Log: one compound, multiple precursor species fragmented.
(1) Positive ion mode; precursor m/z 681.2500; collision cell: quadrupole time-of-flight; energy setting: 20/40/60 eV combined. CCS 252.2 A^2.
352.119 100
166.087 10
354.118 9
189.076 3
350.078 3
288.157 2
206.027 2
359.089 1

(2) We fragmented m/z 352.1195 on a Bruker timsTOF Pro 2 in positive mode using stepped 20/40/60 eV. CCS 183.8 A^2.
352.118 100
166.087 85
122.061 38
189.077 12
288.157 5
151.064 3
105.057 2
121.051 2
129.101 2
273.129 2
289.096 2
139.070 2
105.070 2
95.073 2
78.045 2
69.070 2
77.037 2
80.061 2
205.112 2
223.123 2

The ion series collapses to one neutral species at 329.1304 from 681.2500 as [2M+Na]+; 329.1303 from 352.1195 as [M+Na]+.
- what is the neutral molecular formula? C15H23NO5S
- For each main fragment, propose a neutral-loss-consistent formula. from the [M+Na]+ precursor, 166.087 C9H12NO2+; 122.061 C7H8NO+
- Top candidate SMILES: COc1cc(C)c(NS(=O)(=O)CC(OC)C2CC2)cc1OC
- Any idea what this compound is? 2-cyclopropyl-N-(4,5-dimethoxy-2-methylphenyl)-2-methoxyethane-1-sulfonamide
